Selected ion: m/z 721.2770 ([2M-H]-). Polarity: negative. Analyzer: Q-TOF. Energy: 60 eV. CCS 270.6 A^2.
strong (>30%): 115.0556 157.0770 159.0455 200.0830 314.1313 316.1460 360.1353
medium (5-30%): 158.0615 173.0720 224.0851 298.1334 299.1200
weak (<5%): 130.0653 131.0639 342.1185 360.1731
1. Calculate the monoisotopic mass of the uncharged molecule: 361.1426
2. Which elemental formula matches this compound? C21H19N3O3
3. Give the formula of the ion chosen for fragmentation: C42H37N6O6-
4. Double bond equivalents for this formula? 14
5. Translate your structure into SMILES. O=C(NC1(C(=O)O)Cc2ccccc2C1)c1cnn(Cc2ccccc2)c1
